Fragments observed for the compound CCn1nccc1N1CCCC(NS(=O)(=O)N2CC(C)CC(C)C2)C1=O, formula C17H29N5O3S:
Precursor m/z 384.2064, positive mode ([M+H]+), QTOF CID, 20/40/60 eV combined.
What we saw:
(384.2073,100) C17H30N5O3S+
(271.0868,79) C10H15N4O3S+
(114.1283,21) C7H16N+
(136.0877,10) C7H10N3+
(151.0984,10) C7H11N4+
(243.0917,9)
(207.1250,8) C10H15N4O+
(243.0555,8)
Ion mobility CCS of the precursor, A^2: 190.0
